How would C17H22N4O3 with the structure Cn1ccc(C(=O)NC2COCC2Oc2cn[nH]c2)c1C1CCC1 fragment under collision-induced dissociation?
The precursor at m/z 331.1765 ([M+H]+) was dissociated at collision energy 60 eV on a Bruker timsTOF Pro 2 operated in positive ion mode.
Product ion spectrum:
strong (>30%): 134.0609 [C8H8NO+]
medium (5-30%): 77.0392 [C6H5+] 79.0544 106.0657 [C7H8N+]
weak (<5%): 94.0663 [C6H8N+] 108.0817 [C7H10N+] 131.0605 [C8H7N2+] 149.0724 [C8H9N2O+] 203.1183 [C12H15N2O+]
CCS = 176.1
